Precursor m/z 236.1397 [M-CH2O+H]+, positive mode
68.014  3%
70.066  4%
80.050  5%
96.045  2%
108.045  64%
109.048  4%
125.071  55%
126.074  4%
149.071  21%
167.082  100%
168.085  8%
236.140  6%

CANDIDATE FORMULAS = C13H19N3O3 (+1.3 ppm), C8H20ClN7O (+4.5 ppm), C7H20N7O2P (+5.2 ppm); 10 CHNOPSFCl formulas within 10 ppm
FORMULA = C13H19N3O3
GROUPS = lactam; urea; piperazine; furan
SMILES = Cc1ccc(CCNC(=O)N2CC(=O)NC(C)C2)o1
INSTRUMENT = Bruker timsTOF Pro 2
COLLISION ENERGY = stepped 20/40/60 eV
CCS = 156.4
